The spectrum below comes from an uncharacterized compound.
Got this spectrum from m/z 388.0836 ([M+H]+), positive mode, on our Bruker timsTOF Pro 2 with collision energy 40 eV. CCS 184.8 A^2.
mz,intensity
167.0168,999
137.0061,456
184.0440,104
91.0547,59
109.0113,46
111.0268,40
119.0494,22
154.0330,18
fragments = 137.0061 C7H5OS+; 111.0268 C6H7S+; 91.0547 C7H7+
diagnostic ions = 91.0547 = benzyl/tropylium
formula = C17H16F3NO4S
rdbe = 9
groups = amide; alcohol; benzene ring; thiophene; trifluoromethyl
smiles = O=C(NC(CO)c1ccccc1OC(F)(F)F)c1cc2c(s1)CCOC2
